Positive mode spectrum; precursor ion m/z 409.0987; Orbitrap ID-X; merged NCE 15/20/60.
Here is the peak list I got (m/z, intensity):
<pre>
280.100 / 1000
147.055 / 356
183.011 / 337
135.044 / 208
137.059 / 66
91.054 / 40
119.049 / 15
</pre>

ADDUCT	[M+H]+
FORMULA	C19H21ClN2O4S
PRECURSOR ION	C19H22ClN2O4S+
FRAGMENTS	280.100 C14H18NO3S+, 183.011 C8H7O3S+, 91.054 C7H7+
DIAGNOSTIC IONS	91.054 = benzyl/tropylium
GROUPS	sulfonamide, benzene ring, pyridine, piperidine, aryl chloride
SMILES	O=S(=O)(c1ccc2c(c1)CCO2)N1CCC(COc2ccncc2Cl)CC1
NAME	3-chloro-4-{[1-(2,3-dihydro-1-benzofuran-5-sulfonyl)piperidin-4-yl]methoxy}pyridine
